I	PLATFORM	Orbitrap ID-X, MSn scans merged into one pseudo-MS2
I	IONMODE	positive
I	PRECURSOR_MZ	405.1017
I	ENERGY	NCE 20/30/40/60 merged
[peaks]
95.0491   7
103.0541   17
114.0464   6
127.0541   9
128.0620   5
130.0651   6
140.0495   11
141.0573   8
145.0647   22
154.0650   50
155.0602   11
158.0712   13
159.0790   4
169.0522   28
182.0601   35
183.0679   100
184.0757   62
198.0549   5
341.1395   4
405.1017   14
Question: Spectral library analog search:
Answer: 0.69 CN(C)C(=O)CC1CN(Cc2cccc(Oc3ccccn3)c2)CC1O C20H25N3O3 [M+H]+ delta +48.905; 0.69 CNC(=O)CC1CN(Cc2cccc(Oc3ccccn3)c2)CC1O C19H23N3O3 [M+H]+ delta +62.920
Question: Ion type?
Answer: [M+H]+
Question: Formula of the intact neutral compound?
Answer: C21H16N4O3S
Question: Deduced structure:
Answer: c1(NS(=O)(=O)c2ccc3c4c(cccc24)C(=O)N3C)cc(-c2ccccc2)[nH]n1
